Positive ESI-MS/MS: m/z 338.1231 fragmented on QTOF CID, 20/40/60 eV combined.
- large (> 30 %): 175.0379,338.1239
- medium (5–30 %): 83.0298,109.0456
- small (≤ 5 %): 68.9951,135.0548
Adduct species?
[M+H]+
Which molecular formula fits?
C15H14F3N5O
Identify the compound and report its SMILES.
CCn1cnc2c(NCc3cccc(OC(F)(F)F)c3)ncnc21
